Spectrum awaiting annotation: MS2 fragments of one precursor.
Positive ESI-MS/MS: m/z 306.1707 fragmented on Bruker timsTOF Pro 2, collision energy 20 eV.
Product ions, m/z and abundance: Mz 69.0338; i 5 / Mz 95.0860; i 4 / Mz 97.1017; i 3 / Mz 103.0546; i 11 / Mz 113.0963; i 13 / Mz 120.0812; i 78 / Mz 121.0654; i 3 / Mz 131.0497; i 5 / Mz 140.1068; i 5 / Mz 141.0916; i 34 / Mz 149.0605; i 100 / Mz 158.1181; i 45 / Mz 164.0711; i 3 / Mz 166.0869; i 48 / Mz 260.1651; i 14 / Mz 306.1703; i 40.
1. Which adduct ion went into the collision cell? [M+H]+
2. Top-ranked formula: C17H23NO4
3. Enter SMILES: CC(C)C1OCCC1C(=O)NC(C)(C(=O)O)c1ccccc1
